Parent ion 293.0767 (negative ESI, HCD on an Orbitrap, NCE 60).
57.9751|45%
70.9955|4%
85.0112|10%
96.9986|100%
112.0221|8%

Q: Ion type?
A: [M-H]-
Q: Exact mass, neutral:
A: 294.0838
Q: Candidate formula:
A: C14H15FN2O2S
Q: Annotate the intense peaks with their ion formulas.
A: 112.0221 C5H6NS-; 96.9986 C4H3NS-
Q: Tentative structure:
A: Cc1ncc(CN(C)C(C(=O)O)c2ccccc2F)s1
